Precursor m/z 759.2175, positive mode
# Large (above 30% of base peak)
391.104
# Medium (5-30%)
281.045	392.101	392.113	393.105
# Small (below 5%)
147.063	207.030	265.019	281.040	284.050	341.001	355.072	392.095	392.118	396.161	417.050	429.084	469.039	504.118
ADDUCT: [2M+Na]+
FORMULA: C18H16F4N2O2
SMILES: CN(Cc1ccc(C(F)(F)F)cc1)C(=O)CNC(=O)c1ccc(F)cc1
INSTRUMENT: Bruker timsTOF Pro 2
COLLISION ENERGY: 40 eV
